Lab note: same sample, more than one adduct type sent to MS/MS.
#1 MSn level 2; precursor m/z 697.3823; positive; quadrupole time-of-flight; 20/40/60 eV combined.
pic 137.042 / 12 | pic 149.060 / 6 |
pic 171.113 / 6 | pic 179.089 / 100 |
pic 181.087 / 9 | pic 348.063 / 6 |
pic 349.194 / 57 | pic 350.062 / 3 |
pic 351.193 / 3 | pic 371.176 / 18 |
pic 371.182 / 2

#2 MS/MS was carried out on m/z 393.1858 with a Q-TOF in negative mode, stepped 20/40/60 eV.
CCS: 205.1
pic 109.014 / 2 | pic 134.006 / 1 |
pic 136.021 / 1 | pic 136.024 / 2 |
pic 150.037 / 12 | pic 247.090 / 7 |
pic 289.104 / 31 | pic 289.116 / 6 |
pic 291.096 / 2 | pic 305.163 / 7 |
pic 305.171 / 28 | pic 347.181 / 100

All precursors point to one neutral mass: 348.1875 from 697.3823 as [2M+H]+, 348.1876 from 393.1858 as [M+HCOO]-.
Which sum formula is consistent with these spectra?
C19H28N2O2S
Fragment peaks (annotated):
from the [2M+H]+ precursor, 349.194 C19H29N2O2S+, 179.089 C11H15S+, 171.113 C8H15N2O2+, 137.042 C8H9S+
Candidate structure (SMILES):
CC(=O)N1CCC(C(=O)NC(C)c2ccc(SC(C)C)cc2)CC1
